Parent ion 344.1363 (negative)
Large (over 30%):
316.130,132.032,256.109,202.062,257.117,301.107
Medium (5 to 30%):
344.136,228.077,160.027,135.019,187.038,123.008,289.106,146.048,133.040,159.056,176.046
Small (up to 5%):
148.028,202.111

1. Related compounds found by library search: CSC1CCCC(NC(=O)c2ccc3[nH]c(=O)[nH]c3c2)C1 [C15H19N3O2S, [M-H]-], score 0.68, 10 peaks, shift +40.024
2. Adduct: [M-H]-
3. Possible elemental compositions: C12H24FNO9 (+0.2 ppm), C16H19N5O4 (-0.4 ppm), C12H23F3N3O3P (+1.9 ppm), C13H25F2NO5S (+4.1 ppm); 28 CHNOPSFCl formulas within 5 ppm
4. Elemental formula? C16H19N5O4
5. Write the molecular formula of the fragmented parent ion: C16H18N5O4-
6. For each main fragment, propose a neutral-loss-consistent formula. 187.038 C9H5N3O2-, 123.008 C6H3O3-
7. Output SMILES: c1(C(=O)NC2CCC(C(=O)O)CC2)ccc(OC)c(-n2cnnn2)c1
8. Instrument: Orbitrap ID-X
9. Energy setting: merged NCE 20/30/60
